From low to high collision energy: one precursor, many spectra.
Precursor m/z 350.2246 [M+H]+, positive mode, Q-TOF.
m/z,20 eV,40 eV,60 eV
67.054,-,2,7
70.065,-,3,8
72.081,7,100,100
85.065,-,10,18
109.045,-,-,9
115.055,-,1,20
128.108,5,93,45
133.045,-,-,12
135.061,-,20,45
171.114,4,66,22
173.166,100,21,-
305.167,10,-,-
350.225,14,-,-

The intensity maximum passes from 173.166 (C9H21N2O+) at low energy to 72.081 (C4H10N+) at high energy.
FRAGMENTS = 173.166 C9H21N2O+; 171.114 C8H15N2O2+; 135.061 C9H8F+; 133.045 C9H6F+; 128.108 C7H14NO+; 115.055 C9H7+; 85.065 C5H9O+; 72.081 C4H10N+
FORMULA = C19H28FN3O2
NAME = 3-[2-(dimethylamino)ethyl]-1-(4-fluoro-2,3-dihydro-1H-inden-1-yl)-3-[(oxolan-2-yl)methyl]urea
SMILES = CN(C)CCN(CC1CCCO1)C(=O)NC1CCc2c(F)cccc21
